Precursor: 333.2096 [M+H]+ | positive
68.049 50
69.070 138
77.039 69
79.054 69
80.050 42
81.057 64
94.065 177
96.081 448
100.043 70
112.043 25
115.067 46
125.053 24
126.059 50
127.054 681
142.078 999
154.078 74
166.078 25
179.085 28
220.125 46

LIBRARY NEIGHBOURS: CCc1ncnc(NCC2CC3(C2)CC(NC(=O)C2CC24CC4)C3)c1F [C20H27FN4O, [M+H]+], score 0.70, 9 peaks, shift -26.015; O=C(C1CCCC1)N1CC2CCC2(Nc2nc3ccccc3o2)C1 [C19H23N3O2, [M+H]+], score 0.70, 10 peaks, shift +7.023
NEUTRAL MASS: 332.2012
FORMULA: C18H25FN4O
FRAGMENTS: 154.078 C7H9FN3+, 142.078 C6H9FN3+, 96.081 C6H10N+, 94.065 C6H8N+, 69.070 C5H9+
RDBE: 8
SMILES: CCc1ncnc(NC23CCC2CN(C(=O)C2CCCC2)C3)c1F
INSTRUMENT: Bruker timsTOF Pro 2
COLLISION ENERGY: 60 eV
CCS: 185.1
